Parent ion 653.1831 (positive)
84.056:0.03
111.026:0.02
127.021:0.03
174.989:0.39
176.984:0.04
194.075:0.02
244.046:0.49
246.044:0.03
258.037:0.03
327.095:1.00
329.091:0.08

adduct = [2M+H]+
formula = C13H18N4O2S2
smiles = Cc1cc(C)c(S(=O)(=O)N2CCCC2c2nncn2C)s1
instrument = Bruker timsTOF Pro 2
collision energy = 20/40/60 eV combined
ccs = 241.4
